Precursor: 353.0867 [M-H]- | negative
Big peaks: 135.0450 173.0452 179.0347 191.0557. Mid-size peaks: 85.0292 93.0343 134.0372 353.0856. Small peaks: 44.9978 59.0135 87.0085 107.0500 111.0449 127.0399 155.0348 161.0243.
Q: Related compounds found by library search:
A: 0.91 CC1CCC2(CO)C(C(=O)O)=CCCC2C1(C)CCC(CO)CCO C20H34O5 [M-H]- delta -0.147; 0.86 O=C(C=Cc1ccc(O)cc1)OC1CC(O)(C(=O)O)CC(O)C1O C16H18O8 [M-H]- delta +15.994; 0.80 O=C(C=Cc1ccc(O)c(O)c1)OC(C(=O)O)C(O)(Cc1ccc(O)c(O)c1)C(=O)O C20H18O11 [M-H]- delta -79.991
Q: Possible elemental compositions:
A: C7H15ClF4N8O2 (-0.8 ppm), C13H24ClN2O3PS (+1.7 ppm), C16H18O9 (-3.1 ppm), C10H17ClF2N8S (-3.9 ppm), C12H19F5O4S (+4.4 ppm); 59 CHNOPSFCl formulas within 5 ppm
Q: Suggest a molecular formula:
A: C16H18O9
Q: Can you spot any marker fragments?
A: 191.0557 = quinate, 179.0347 = caffeate, 59.0135 = acetate or sugar cross-ring ion
Q: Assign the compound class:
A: Organic oxygen compounds > Organooxygen compounds > Alcohols and polyols
Q: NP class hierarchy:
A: Shikimates and Phenylpropanoids; Phenylpropanoids (C6-C3)
Q: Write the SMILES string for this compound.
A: O=C(C=Cc1ccc(O)c(O)c1)OC1CC(O)(C(=O)O)CC(O)C1O
Q: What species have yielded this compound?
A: Malus pumila, Malus domestica, Hypericum perforatum and 419 more
Q: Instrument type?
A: Orbitrap ID-X
Q: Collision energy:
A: stepped or merged NCE 20/30/60
